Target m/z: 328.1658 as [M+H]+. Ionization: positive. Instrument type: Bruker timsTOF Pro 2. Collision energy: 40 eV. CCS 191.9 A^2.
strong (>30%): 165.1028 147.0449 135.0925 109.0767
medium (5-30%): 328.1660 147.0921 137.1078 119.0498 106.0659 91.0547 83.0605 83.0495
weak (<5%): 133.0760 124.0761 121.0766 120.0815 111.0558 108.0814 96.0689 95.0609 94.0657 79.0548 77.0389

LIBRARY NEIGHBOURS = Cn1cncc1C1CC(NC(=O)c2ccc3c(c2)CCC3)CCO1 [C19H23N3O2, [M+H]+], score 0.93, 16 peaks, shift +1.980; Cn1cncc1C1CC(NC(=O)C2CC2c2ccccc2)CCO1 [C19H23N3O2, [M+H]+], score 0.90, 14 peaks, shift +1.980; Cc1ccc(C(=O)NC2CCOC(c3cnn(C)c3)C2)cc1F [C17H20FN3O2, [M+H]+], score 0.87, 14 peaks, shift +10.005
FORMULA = C18H21N3O3
PRECURSOR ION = C18H22N3O3+
FRAGMENTS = 165.1028 C9H13N2O+, 147.0921 C9H11N2+, 147.0449 C9H7O2+, 135.0925 C8H11N2+, 119.0498 C8H7O+, 109.0767 C6H9N2+, 83.0605 C4H7N2+, 83.0495 C5H7O+
SMILES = C1(NC(=O)c2ccc3c(c2)COC3)CCOC(c2cncn2C)C1
NAME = N-[2-(1-methyl-1H-imidazol-5-yl)oxan-4-yl]-1,3-dihydro-2-benzofuran-5-carboxamide
